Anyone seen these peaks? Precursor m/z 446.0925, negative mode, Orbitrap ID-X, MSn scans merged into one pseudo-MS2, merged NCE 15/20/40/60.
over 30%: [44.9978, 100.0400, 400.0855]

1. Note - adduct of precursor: [M+HCOO]-
2. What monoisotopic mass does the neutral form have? 401.0942
3. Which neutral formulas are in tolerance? C20H17ClFN3O3 (+0.1 ppm), C12H23F4NO5S2 (-2.7 ppm), C10H17F2N7O6S (+3.5 ppm); 87 CHNOPSFCl formulas within 5 ppm
4. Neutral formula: C20H17ClFN3O3
5. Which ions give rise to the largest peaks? 400.0855 C20H16ClFN3O3-; 100.0400 C4H6NO2-
6. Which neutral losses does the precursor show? CH2O2 (formic acid from the adduct) to 400.0855
7. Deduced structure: CC(CO)NC(=O)c1cc(-c2ccc(Cl)cc2)nn(-c2cccc(F)c2)c1=O
